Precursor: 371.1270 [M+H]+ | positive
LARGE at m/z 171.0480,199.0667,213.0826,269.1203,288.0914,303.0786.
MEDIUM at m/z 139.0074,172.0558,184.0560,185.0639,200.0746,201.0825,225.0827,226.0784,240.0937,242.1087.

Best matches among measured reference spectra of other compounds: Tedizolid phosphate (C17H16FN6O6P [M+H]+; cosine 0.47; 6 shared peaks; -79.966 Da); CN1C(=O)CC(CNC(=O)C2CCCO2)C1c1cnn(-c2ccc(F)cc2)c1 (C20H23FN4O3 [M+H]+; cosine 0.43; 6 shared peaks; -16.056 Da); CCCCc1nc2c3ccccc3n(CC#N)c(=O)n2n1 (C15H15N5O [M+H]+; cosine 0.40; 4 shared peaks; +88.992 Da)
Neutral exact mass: 370.1190
Which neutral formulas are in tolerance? C11H21Cl2FN8O (-0.6 ppm), C16H23Cl2F3N2 (+1.9 ppm), C17H15FN6O3 (+2.0 ppm), C24H18O4 (-2.1 ppm), C19H21F3O2S (-4.6 ppm); 62 CHNOPSFCl formulas within 5 ppm
Anyone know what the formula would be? C17H15FN6O3
Which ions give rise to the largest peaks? 303.0786 C16H8FN6+; 213.0826 C13H10FN2+; 199.0667 C12H8FN2+
Any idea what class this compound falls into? Pyridines and derivatives / Phenylpyridines
Putative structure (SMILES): Cn1nnc(-c2ccc(-c3ccc(N4CC(CO)OC4=O)cc3F)cn2)n1
Identified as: Tedizolid
Which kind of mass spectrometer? Orbitrap ID-X
Collision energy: NCE 60%
